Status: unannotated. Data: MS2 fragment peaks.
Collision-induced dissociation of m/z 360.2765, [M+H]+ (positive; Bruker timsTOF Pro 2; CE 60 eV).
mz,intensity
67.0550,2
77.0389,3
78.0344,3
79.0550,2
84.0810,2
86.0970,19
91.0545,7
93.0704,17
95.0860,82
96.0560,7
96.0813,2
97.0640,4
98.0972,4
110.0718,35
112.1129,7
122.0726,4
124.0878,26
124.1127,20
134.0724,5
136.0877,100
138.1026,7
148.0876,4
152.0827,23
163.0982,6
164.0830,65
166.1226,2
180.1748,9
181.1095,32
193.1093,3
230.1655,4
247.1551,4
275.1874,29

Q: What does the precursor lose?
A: C5H11N (piperidine) to 275.1874
Q: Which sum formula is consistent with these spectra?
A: C20H33N5O
Q: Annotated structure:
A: Cc1nnc2n1CC(C(=O)NCC1(N3CCCCC3)CCCCC1)CC2
